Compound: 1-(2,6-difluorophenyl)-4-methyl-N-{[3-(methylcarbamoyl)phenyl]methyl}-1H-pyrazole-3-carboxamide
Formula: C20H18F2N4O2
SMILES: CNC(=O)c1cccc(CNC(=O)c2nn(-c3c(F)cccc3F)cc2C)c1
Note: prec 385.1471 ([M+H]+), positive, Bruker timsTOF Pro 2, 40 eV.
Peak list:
BEGIN PEAKS
* m/z 221.053 abundance 100
* m/z 119.049 abundance 42
* m/z 148.076 abundance 36
* m/z 354.105 abundance 17
* m/z 91.055 abundance 7
* m/z 187.087 abundance 4
* m/z 120.081 abundance 3
* m/z 306.104 abundance 3
* m/z 283.104 abundance 2
* m/z 140.031 abundance 2
* m/z 144.081 abundance 2
* m/z 311.098 abundance 2
END PEAKS
Ion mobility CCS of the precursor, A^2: 184.4
